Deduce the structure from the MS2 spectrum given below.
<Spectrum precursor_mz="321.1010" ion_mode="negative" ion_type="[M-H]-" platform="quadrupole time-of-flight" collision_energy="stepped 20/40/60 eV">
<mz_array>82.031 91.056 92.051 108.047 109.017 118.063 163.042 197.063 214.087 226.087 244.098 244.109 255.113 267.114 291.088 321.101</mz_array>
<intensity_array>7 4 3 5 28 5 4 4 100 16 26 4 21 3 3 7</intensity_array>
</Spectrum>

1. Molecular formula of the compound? C16H19ClN2O3
2. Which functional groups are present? amide, alcohol, benzene ring, aryl chloride
3. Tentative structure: c1(C(CO)NC(=O)CCc2c(C)noc2Cl)ccccc1C
4. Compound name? 3-(5-chloro-3-methyl-1,2-oxazol-4-yl)-N-[2-hydroxy-1-(2-methylphenyl)ethyl]propanamide
